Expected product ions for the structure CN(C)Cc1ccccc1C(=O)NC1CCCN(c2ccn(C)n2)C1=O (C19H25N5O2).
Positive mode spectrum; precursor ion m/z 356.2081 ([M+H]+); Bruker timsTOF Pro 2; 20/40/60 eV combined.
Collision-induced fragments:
strong (>30%): 119.0498 146.0717 162.0920 273.1348
medium (5-30%): 91.0545 148.0875 150.1032 174.0672 342.1925 356.2086
weak (<5%): 96.0813 108.0555 120.0815 169.1356 269.1423 297.1347 311.1502
Collision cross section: 183.1
